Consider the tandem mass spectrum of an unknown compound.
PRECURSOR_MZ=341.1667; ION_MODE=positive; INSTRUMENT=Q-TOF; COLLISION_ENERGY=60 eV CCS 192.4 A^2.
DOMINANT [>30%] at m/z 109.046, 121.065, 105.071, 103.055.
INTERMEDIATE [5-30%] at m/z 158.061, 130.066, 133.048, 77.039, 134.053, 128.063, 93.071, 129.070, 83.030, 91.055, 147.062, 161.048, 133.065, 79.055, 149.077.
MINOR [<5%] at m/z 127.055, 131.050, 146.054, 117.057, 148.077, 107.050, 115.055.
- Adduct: [M+H]+
- Provide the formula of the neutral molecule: C20H21FN2O2
- Please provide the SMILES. O=C(NC1CC(c2cccc(F)c2)C1)N1CCc2ccc(O)cc2C1
- Can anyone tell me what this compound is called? 7-hydroxy-N-[(1r,3r)-3-(3-fluorophenyl)cyclobutyl]-1,2,3,4-tetrahydroisoquinoline-2-carboxamide
